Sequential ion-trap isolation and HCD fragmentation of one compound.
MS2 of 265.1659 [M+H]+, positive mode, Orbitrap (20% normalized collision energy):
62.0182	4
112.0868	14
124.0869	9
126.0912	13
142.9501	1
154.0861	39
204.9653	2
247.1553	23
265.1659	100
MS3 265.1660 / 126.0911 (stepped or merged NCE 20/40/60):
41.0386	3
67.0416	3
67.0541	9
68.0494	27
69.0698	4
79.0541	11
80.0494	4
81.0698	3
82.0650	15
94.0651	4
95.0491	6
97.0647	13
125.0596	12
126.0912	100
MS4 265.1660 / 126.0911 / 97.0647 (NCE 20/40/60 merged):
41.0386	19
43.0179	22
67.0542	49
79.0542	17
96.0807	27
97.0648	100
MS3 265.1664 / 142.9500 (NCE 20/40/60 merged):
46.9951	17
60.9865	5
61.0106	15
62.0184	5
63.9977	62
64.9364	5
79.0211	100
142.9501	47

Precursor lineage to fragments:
C13H21N4O2+, minus C6H9N3O gives C7H12NO+, minus CH3N gives C6H9O+
{"formula": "C13H20N4O2", "name": "rac-(3aR,7aR)-N-(1,5-dimethyl-1H-pyrazol-4-yl)-octahydropyrano[3,4-c]pyrrole-3a-carboxamide", "smiles": "Cc1c(NC(=O)C23CNCC2CCOC3)cnn1C"}
